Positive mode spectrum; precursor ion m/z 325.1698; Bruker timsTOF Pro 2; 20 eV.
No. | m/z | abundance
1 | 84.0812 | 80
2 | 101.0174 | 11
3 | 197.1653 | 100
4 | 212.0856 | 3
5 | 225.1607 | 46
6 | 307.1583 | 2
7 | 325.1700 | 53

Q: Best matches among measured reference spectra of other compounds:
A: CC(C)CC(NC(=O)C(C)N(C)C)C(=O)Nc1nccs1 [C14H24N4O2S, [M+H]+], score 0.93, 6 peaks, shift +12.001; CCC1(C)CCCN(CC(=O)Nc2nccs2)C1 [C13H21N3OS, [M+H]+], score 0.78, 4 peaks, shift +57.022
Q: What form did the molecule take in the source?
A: [M+H]+
Q: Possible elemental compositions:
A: C15H24N4O2S (+1.6 ppm), C16H25N2O3P (+6.9 ppm), C17H22F2N2O2 (-7.4 ppm), C15H21FN4O3 (+8.5 ppm), C12H26Cl2N6 (+9.0 ppm); 33 CHNOPSFCl formulas within 10 ppm
Q: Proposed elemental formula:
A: C15H24N4O2S
Q: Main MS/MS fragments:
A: 225.1607 C12H21N2O2+, 197.1653 C11H21N2O+, 101.0174 C3H5N2S+, 84.0812 C5H10N+
Q: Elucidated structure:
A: CC(C)CC(NC(=O)C1CCCN1C)C(=O)Nc1nccs1
